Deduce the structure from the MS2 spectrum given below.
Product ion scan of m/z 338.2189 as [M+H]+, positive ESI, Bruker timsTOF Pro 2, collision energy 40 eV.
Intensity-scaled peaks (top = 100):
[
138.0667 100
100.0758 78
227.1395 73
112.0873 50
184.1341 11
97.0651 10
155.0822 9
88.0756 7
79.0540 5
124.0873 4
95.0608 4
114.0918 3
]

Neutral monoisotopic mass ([M+H]+): 338.2189 - 1.0073 = 337.2116 Da
Q: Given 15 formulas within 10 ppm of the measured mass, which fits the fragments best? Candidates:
C16H27N5O3 +0.7 ppm, 100%
C10H28N9O2P +3.8 ppm, 72%
C14H24FN9 -6.7 ppm, 94%
Peak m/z 184.1341 is consistent with C10H18NO2+, a subformula of C16H27N5O3 but not of C14H24FN9.
Record: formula C16H27N5O3; mass accuracy +0.7 ppm; RDBE 6; chosen by fragment support.
Key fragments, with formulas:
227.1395 C11H19N2O3+, loss of C5H9N3
184.1341 C10H18NO2+, loss of C6H10N4O
155.0822 C7H11N2O2+, loss of C9H17N3O
138.0667 C6H8N3O+, loss of C10H20N2O2
112.0873 C5H10N3+, loss of C11H18N2O3
100.0758 C5H10NO+, loss of C11H18N4O2; methylene-morpholinium
97.0651 C6H9O+, loss of C10H19N5O2
88.0756 C4H10NO+, loss of C12H18N4O2
79.0540 C6H7+, loss of C10H21N5O3
Fragment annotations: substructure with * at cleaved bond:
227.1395 *C(=O)NCC(C1CCOC1)N1CCOCC1
184.1341 *CC(C1CCOC1)N1CCOCC1
138.0667 *C(=O)Nc1cc(C)nn1C
112.0873 *Nc1cc(C)nn1C
Output: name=3-(1,3-dimethyl-1H-pyrazol-5-yl)-1-[2-(morpholin-4-yl)-2-(oxolan-3-yl)ethyl]urea; formula=C16H27N5O3; smiles=Cc1cc(NC(=O)NCC(C2CCOC2)N2CCOCC2)n(C)n1
